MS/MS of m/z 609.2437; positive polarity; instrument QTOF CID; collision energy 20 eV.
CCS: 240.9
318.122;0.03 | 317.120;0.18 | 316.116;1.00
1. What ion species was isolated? [2M+Na]+
2. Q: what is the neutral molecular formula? C15H19NO5
3. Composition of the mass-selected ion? C30H38N2NaO10+
